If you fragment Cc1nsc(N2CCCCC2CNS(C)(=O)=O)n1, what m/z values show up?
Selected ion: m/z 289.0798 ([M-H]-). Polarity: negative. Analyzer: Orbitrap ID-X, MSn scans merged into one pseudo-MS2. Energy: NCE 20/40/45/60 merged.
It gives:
m/e;norm. int. [%]
41.0143;2
61.9705;20
63.9623;66
78.9732;98
93.9966;100
138.1035;2
189.0700;2
216.0811;3
289.0798;74
